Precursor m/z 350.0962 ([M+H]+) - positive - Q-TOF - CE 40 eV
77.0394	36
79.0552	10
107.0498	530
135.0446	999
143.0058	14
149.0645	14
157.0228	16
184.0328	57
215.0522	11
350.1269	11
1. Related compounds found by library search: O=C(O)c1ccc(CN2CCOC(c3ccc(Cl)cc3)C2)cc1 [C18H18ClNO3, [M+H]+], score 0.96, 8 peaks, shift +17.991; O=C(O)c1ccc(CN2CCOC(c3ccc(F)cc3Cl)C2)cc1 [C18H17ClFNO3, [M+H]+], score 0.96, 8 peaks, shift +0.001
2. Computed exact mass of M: 349.0881
3. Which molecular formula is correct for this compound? C18H17ClFNO3
4. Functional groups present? carboxylic acid; tertiary amine; benzene ring; morpholine; aryl fluoride; aryl chloride
5. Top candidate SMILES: O=C(O)c1ccc(CN2CCOC(c3ccc(F)c(Cl)c3)C2)cc1
6. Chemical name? 4-{[2-(3-chloro-4-fluorophenyl)morpholin-4-yl]methyl}benzoic acid
